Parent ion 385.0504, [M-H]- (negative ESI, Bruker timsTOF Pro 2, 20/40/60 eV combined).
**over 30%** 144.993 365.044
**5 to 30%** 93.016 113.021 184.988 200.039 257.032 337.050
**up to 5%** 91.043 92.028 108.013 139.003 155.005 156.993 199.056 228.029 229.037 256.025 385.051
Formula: C16H16F2N2O3S2
Smiles: CN(C)S(=O)(=O)c1cccc(NC(=O)CSc2ccc(F)cc2F)c1
